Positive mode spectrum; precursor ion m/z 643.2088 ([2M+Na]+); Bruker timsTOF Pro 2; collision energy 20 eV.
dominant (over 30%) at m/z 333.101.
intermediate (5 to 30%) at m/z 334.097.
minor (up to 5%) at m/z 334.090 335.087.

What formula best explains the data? C13H18N4O3S
